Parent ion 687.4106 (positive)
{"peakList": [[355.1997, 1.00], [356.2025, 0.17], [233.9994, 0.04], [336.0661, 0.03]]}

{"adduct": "[2M+Na]+", "formula": "C19H28N2O3", "instrument": "Bruker timsTOF Pro 2", "collision_energy": "20/40/60 eV combined", "ccs": "259.3"}
